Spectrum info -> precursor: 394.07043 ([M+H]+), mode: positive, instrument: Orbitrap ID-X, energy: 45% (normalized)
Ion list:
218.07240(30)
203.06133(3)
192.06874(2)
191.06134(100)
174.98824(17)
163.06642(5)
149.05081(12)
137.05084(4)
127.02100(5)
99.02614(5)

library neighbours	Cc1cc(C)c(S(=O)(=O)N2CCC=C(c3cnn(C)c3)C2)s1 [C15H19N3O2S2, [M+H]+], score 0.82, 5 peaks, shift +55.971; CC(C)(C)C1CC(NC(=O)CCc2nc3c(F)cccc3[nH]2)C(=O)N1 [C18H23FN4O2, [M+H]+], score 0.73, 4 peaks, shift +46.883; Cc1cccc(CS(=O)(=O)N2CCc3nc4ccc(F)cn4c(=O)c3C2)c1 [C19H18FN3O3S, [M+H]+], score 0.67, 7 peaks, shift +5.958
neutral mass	393.0617
formula	C17H16FN3O3S2
fragments	218.07240 C11H9FN3O+, 203.06133 C11H8FN2O+, 191.06134 C10H8FN2O+, 174.98824 C6H7O2S2+, 163.06642 C9H8FN2+, 149.05081 C8H6FN2+, 137.05084 C7H6FN2+, 99.02614 C5H7S+
smiles	CCc1ccc(S(=O)(=O)N2CCc3nc4ccc(F)cn4c(=O)c3C2)s1
